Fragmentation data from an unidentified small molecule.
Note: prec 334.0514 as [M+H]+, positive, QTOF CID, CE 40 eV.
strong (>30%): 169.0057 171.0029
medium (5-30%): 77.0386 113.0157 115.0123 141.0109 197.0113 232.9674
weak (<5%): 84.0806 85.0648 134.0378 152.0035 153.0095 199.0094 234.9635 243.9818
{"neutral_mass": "333.0438", "precursor_ion": "C13H17ClNO5S+", "fragments": "232.9674 C8H6ClO4S+, 169.0057 C8H6ClO2+, 141.0109 C7H6ClO+, 113.0157 C6H6Cl+, 77.0386 C6H5+", "diagnostic_ions": "77.0386 = phenyl", "formula": "C13H16ClNO5S", "rdbe": "6", "groups": "carboxylic acid; alcohol; sulfonamide; benzene ring; pyrrolidine; aryl chloride", "smiles": "Clc1cc(S(=O)(=O)N2CCC(O)C2C)cc(C(=O)O)c1C"}
